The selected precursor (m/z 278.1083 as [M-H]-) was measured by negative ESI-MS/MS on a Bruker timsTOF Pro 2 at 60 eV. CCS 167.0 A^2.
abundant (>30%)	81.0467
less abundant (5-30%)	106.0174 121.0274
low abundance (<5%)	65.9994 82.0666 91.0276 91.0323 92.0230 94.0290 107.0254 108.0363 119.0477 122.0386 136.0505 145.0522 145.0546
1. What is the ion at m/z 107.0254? C5H3N2O-
2. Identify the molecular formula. C12H17N5OS
3. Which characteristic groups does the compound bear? pyrazole
4. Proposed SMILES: n1sc(NC2CCOC2c2cnn(C)c2)nc1CC
